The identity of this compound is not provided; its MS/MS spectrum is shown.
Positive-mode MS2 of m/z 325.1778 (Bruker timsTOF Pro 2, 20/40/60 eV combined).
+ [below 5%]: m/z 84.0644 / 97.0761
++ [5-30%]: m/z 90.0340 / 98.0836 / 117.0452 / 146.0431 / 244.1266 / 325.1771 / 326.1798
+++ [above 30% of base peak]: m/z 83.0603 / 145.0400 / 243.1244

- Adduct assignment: [M+H]+
- Neutral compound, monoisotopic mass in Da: 324.1699
- Product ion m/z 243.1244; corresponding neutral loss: C4H6N2
- Suggest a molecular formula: C17H20N6O
- Structure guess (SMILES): CN1CCN(C(=O)c2cccc3cn[nH]c23)CC1c1nccn1C
